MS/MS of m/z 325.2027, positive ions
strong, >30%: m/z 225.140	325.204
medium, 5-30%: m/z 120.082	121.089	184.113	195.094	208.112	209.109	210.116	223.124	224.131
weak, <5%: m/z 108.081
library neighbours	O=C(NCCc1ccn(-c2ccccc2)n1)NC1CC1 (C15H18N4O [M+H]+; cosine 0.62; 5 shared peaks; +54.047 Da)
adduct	[M+H]+
neutral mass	324.1950
candidate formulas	C11H26ClFN8 (+0.4 ppm), C19H24N4O (+1.3 ppm), C11H28N6O3S (+3.3 ppm), C12H21FN10 (+6.0 ppm), C16H28N4OS (-9.1 ppm); 24 CHNOPSFCl formulas within 10 ppm
formula	C19H24N4O
fragments	225.140 C15H17N2+, 210.116 C14H14N2+, 209.109 C14H13N2+
smiles	c1(C)cc(CNc2cccc(CN3CCNC(=O)C3)c2)cc(C)n1
instrument	Bruker timsTOF Pro 2
collision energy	20/40/60 eV combined
ccs	170.2
